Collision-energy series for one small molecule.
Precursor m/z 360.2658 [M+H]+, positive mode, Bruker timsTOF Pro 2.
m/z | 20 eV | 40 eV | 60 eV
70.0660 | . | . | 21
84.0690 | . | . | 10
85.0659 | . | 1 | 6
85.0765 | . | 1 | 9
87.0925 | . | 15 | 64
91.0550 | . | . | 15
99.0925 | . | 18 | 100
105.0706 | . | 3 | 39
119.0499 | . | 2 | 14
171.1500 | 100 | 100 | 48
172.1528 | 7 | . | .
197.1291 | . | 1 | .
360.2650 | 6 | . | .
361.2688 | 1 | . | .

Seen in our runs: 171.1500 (C9H19N2O+) tops the low-energy scan, 99.0925 (C5H11N2+) tops the high-energy scan.
List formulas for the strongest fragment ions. 171.1500 C9H19N2O+, 105.0706 C8H9+, 99.0925 C5H11N2+, 91.0550 C7H7+, 87.0925 C4H11N2+, 84.0690 C4H8N2+, 70.0660 C4H8N+. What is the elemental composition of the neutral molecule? C21H33N3O2. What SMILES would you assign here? Cc1ccccc1C(C)(C)CNC(=O)N1CCN(C2CCOCC2)CC1.
